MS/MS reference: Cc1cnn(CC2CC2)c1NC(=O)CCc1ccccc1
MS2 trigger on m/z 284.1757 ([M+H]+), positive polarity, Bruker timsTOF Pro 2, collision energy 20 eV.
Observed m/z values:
High (over 30%): [230.1295; 284.1761]
Mid (5 to 30%): [152.1187; 98.0717; 212.1188; 242.1294; 266.1647]
Low (up to 5%): [110.0715; 105.0704]
Ion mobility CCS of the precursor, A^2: 167.4
